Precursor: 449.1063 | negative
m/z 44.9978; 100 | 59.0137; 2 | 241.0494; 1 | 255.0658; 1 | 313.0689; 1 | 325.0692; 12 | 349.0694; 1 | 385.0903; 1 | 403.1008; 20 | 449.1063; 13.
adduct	[M+HCOO]-
candidate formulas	C21H21FO5S (-3.2 ppm), C15H20N2O11 (+3.4 ppm), C25H16N4S (-3.6 ppm); 97 CHNOPSFCl formulas within 5 ppm
formula	C21H21FO5S
neutral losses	CH2O2 (formic acid from the adduct) to 403.1008
class	Organic oxygen compounds > Organooxygen compounds > Carbohydrates and carbohydrate conjugates
smiles	OCC1OC(c2ccc(F)c(Cc3cc4ccccc4s3)c2)C(O)C(O)C1O
name	Ipragliflozin
instrument	Orbitrap ID-X, MSn scans merged into one pseudo-MS2
collision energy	stepped or merged NCE 15/20/40/60
